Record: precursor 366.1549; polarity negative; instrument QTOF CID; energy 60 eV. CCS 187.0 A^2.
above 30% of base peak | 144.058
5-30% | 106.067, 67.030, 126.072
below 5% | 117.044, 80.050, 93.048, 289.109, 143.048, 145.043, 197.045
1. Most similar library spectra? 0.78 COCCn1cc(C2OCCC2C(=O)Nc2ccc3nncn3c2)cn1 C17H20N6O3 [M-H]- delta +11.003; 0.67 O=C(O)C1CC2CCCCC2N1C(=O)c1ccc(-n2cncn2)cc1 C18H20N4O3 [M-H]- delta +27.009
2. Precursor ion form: [M-H]-
3. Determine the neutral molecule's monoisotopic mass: 367.1620
4. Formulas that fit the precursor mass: C17H20F3N5O (+0.5 ppm), C16H31Cl2N3S (+1.6 ppm), C14H21F4N5O2 (-2.6 ppm); 57 CHNOPSFCl formulas within 10 ppm
5. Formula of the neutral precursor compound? C17H20F3N5O
6. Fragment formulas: 126.072 C7H9FN-; 106.067 C7H8N-; 67.030 C3H3N2-
7. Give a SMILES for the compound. CC1(C)C(C(F)(F)F)CCN1C(=O)NCc1ccnc(-n2cccn2)c1
